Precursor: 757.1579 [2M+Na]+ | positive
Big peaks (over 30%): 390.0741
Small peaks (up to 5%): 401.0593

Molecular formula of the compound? C15H17N3O6S. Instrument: Bruker timsTOF Pro 2. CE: 20 eV. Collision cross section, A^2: 253.2.
